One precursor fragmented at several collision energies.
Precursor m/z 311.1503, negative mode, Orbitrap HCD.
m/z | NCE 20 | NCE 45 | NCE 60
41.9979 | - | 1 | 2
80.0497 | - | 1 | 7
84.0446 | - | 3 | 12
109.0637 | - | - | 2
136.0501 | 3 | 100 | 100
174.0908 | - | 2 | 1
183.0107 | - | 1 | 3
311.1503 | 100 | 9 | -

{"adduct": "[M-H]-", "formula": "C17H20N4O2", "smiles": "C(c1ccc(C(=O)Nc2n[nH]c(C)c2C)cc1)N1CCCC1=O"}
